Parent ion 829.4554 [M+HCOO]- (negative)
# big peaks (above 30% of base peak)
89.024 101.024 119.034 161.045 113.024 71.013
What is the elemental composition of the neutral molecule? C41H68O14
Parent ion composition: C42H69O16-
Predicted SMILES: CC(C)(O)C1CCC(C)(C2C(O)CC3(C)C4CC(OC5OC(CO)C(O)C(O)C5O)C5C(C)(C)C(OC6OCC(O)C(O)C6O)CCC56CC46CCC23C)O1
Which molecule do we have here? Astragaloside IV
MS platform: Orbitrap ID-X
Collision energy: NCE 30%
